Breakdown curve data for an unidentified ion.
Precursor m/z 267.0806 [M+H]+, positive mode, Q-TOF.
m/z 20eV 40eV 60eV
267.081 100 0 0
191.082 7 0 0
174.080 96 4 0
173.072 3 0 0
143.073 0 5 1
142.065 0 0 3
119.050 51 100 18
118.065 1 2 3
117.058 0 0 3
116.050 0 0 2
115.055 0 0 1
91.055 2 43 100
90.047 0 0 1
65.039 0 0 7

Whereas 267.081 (C12H15N2O3S+) is the most intense fragment under gentle conditions, 91.055 (C7H7+) prevails under harsh ones.
1. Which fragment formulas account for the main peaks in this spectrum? 174.080 C10H10N2O+; 91.055 C7H7+
2. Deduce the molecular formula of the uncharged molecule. C12H14N2O3S
3. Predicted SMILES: CCS(=O)(=O)Cc1noc(-c2cccc(C)c2)n1
